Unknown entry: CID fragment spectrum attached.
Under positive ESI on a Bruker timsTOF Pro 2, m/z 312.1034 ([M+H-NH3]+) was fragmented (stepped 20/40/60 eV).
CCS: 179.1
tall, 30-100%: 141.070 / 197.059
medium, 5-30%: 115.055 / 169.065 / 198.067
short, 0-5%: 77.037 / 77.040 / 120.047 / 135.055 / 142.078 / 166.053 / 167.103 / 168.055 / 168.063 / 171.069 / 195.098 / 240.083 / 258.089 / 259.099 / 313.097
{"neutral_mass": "328.1223", "precursor_ion": "C18H15FNO3+", "fragments": "198.067 C13H10O2+; 197.059 C13H9O2+; 141.070 C11H9+", "diagnostic_ions": "77.037 = phenyl", "formula": "C18H17FN2O3", "rdbe": "11", "groups": "amide; benzene ring; pyrrolidine", "smiles": "NC(=O)C1CC(F)CN1C(=O)c1cccc(Oc2ccccc2)c1", "name": "(2S,4R)-4-fluoro-1-(3-phenoxybenzoyl)pyrrolidine-2-carboxamide"}
